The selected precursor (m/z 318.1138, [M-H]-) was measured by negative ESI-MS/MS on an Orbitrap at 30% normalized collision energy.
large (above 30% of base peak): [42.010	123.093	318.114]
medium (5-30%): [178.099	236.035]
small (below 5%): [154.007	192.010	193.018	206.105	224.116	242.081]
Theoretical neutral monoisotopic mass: 319.1200. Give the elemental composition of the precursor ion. C15H17ClN5O-. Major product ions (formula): 236.035 C9H7ClN5O-. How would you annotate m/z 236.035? C9H7ClN5O-. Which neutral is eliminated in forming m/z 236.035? C6H10. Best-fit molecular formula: C15H18ClN5O. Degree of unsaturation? 9. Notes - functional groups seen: amide; benzene ring; aryl chloride. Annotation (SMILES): O=C(NCc1nnnn1C1CCCCC1)c1ccccc1Cl.
